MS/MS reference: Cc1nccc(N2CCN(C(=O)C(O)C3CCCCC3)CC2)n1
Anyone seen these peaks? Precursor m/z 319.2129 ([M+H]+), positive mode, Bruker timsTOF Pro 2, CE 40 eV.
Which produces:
(179.1299,100) [C9H15N4+] | (136.0880,47) [C7H10N3+] | (207.1249,36) [C10H15N4O+] | (319.2136,22) [C17H27N4O2+] | (98.0610,6) [C5H8NO+] |
(95.0867,5) [C7H11+] | (162.1039,5) [C9H12N3+] | (110.0723,4) [C5H8N3+] | (109.0767,3) [C6H9N2+] | (210.1499,3) [C12H20NO2+] |
(95.0617,2) [C5H7N2+]
Collision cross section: 184.1
